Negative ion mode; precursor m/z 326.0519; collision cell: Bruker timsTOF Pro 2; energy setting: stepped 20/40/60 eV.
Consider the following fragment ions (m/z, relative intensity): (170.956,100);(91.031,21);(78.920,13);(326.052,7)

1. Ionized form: [M-H]-
2. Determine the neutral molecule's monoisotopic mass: 327.0582
3. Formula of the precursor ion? C13H17BrN3O2-
4. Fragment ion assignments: 170.956 C5H4BrN2-; 91.031 C5H3N2-; 78.920 Br-
5. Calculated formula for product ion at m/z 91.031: C5H3N2-
6. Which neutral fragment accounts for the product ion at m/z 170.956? C8H13NO2
7. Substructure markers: 78.920 = bromide
8. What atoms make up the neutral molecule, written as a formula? C13H18BrN3O2
9. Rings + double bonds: 6
10. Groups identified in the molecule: urea, pyridine, aryl bromide
11. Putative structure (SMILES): CCC1(NC(=O)Nc2ccncc2Br)CCOCC1
12. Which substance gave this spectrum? 1-(3-bromopyridin-4-yl)-3-(4-ethyloxan-4-yl)urea
